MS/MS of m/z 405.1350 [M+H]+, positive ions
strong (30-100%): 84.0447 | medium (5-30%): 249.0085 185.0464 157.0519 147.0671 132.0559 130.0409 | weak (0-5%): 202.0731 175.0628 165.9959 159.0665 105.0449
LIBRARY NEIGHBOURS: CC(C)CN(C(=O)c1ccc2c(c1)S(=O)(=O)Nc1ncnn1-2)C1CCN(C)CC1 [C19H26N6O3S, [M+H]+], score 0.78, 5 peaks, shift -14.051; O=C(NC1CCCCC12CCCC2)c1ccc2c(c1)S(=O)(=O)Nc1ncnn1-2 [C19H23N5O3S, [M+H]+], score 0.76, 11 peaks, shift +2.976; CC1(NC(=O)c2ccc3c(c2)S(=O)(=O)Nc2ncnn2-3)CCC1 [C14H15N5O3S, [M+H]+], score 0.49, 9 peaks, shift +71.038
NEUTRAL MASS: 404.1267
CANDIDATE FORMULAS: C15H29ClO8S (+1.4 ppm), C17H20N6O4S (+2.6 ppm), C13H25FN2O9S (+3.1 ppm), C16H23Cl2FN6O (-4.3 ppm); 173 CHNOPSFCl formulas within 10 ppm
FORMULA: C17H20N6O4S
FRAGMENTS: 249.0085 C9H5N4O3S+, 185.0464 C9H5N4O+, 159.0665 C8H7N4+, 84.0447 C4H6NO+
SMILES: CC(C)(C)N1CC(NC(=O)c2ccc3c(c2)S(=O)(=O)Nc2ncnn2-3)CC1=O
INSTRUMENT: Bruker timsTOF Pro 2
COLLISION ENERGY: 60 eV
CCS: 204.3
